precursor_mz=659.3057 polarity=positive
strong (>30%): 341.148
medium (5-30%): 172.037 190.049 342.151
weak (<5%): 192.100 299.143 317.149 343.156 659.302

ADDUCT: [2M+Na]+
FORMULA: C17H22N2O4
NAME: 1-[2-(4-methyl-2-oxo-1,2-dihydropyridin-1-yl)acetyl]-octahydro-1H-indole-2-carboxylic acid
SMILES: Cc1ccn(CC(=O)N2C(C(=O)O)CC3CCCCC32)c(=O)c1
INSTRUMENT: Bruker timsTOF Pro 2
COLLISION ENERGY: stepped 20/40/60 eV
CCS: 240.8
